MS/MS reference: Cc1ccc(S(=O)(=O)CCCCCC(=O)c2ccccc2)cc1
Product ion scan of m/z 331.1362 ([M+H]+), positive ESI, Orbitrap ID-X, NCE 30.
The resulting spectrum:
(91.0541 0.26) = C7H7+
(105.0334 1.00) = C7H5O+
(115.0542 0.09) = C9H7+
(129.0697 0.62) = C10H9+
(139.0211 0.06) = C7H7OS+
(145.1011 0.13) = C11H13+
(157.0318 0.37) = C7H9O2S+
(157.1011 0.79) = C12H13+
(173.0962 0.11) = C12H13O+
(175.1118 0.30) = C12H15O+
(225.0946 0.08) = C12H17O2S+
(331.1361 0.12) = C19H23O3S+
